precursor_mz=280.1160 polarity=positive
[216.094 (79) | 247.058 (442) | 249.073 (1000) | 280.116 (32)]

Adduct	[M+H]+
Candidate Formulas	C12H16F3NO3 (+1.8 ppm), C18H17NS (+2.0 ppm), C10H13N7O3 (+2.6 ppm); 11 CHNOPSFCl formulas within 5 ppm
Formula	C18H17NS
Neutral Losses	CH5N (methylamine) to 249.073
Groups	secondary amine; benzene ring
Smiles	CNCc1ccccc1Sc1cccc2ccccc12
Name	IFN alpha-IFNAR-IN-1
Instrument	Orbitrap ID-X
Collision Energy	NCE 20%
